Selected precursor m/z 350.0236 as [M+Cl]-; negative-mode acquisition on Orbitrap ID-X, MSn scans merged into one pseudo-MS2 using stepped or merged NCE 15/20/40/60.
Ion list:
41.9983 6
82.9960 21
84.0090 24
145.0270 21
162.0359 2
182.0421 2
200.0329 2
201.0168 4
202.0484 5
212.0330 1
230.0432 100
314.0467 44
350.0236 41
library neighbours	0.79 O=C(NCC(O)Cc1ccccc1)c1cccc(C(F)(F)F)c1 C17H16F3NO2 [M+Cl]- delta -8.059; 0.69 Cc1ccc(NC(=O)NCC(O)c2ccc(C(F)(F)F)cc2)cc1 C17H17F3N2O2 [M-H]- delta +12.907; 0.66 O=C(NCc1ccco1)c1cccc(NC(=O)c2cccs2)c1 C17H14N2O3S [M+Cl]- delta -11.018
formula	C14H12F3NO2S
precursor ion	C14H12ClF3NO2S-
fragments	314.0467 C14H11F3NO2S-; 230.0432 C10H7F3NO2-; 145.0270 C7H4F3-; 84.0090 C3H2NO2-; 82.9960 C4H3S-
diagnostic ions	41.9983 = cyanate
smiles	O=C(NCC(O)c1cccs1)c1cccc(C(F)(F)F)c1
